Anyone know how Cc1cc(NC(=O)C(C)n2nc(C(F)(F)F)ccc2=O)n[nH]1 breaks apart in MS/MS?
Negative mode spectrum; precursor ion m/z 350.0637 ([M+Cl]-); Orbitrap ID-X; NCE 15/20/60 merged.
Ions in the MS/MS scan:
s, >30%: 122.0358 [C5H4N3O-] 149.0086 191.0438 [C7H6F3N2O-] 314.0875 [C12H11F3N5O2-]
w, <5%: 41.9981 [CNO-] 121.0402 [C6H5N2O-] 148.0374 151.0308 [C7H4FN2O-]
